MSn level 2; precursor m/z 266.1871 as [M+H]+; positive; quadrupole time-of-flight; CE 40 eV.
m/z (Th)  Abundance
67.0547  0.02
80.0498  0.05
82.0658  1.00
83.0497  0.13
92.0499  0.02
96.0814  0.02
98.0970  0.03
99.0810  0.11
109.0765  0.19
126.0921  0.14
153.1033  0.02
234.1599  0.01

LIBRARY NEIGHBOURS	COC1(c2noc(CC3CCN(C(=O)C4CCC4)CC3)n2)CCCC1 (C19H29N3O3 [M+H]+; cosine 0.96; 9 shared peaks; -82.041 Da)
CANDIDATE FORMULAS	C14H23N3O2 (+3.0 ppm), C13H28ClNO2 (-3.9 ppm), C7H20FN9O (+8.8 ppm), C11H27N3O2S (-9.7 ppm); 8 CHNOPSFCl formulas within 10 ppm
FORMULA	C14H23N3O2
PRECURSOR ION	C14H24N3O2+
SMILES	O(C)C1(c2noc(CC3CCNCC3)n2)CCCC1
NAME	4-{[3-(1-methoxycyclopentyl)-1,2,4-oxadiazol-5-yl]methyl}piperidine
